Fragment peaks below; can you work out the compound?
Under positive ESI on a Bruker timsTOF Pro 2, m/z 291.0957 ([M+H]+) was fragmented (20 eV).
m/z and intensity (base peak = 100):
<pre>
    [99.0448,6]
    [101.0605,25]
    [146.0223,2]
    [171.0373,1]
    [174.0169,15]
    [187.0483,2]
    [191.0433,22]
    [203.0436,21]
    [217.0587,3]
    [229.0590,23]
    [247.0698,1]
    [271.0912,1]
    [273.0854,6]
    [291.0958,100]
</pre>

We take [M+H]+, so the intact neutral weighs 291.0957 - 1.0073 = 290.0884 Da.
With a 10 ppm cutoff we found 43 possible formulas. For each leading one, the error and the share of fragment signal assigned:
C12H13F3N2O3 +2.1 ppm, 100%
C8H15N6O4P -2.8 ppm, 99%
C10H10N8O3 +2.9 ppm, 99%
C9H15ClN6O3 -3.4 ppm, 99%
C15H12F2N2O2 +6.0 ppm, 99%
Candidates C12H13F3N2O3 and C10H10N8O3 share identical fragment coverage; final call C12H13F3N2O3 (+2.1 ppm, RDBE 6).
Key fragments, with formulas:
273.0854 C12H12F3N2O2+, loss of water (H2O)
229.0590 C10H8F3N2O+, loss of C2H6O2
203.0436 C8H6F3N2O+, loss of C4H8O2
191.0433 C7H6F3N2O+, loss of C5H8O2
174.0169 C7H3F3NO+, loss of C5H11NO2
101.0605 C5H9O2+, loss of C7H5F3N2O
99.0448 C5H7O2+, loss of C7H7F3N2O
Substructure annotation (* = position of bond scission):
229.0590 *CC(*)CNC(=O)c1ncccc1C(F)(F)F
203.0436 *CNC(=O)c1ncccc1C(F)(F)F
191.0433 *NC(=O)c1ncccc1C(F)(F)F
174.0169 *C(=O)c1ncccc1C(F)(F)F
Result: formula C12H13F3N2O3, SMILES O=C(NCC1COCCO1)c1ncccc1C(F)(F)F
